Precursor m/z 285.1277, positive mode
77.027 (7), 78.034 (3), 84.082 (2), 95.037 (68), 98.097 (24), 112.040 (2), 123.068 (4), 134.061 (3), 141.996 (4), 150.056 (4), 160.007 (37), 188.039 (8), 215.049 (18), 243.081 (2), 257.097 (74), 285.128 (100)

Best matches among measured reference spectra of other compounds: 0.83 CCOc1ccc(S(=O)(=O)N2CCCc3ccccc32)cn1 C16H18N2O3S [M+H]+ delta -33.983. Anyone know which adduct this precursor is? [M+H]+. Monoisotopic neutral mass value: 284.1195. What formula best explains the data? C13H20N2O3S. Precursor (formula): C13H21N2O3S+. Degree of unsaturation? 5. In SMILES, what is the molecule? CCOc1ccc(S(=O)(=O)N(C(C)C)C2CC2)cn1. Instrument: Bruker timsTOF Pro 2. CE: 20/40/60 eV combined. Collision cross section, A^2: 164.7.
